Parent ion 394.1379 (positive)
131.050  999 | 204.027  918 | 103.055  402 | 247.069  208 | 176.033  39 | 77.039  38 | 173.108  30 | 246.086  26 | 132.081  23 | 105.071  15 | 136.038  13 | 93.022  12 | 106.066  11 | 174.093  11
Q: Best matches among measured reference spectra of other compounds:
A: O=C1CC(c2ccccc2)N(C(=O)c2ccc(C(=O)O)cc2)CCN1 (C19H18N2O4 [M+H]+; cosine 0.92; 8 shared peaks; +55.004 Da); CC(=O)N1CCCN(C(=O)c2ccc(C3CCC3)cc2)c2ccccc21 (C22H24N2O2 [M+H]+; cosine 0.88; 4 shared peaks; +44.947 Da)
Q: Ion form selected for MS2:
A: [M+H]+
Q: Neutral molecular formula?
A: C19H18F3N3O3
Q: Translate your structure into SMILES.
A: O=C1CC(c2ccccc2)N(C(=O)c2ccc(OCC(F)(F)F)nc2)CCN1
Q: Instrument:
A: Bruker timsTOF Pro 2
Q: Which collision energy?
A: 40 eV
Q: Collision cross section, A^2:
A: 190.6
